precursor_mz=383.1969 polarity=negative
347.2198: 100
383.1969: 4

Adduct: [M+Cl]-
Formula: C17H28N6O2
Smiles: CCCC(=O)NCC(=O)Nc1c(C)nc(N2CCN(C)CC2)nc1C
Instrument: Orbitrap ID-X
Collision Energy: 20% (normalized)
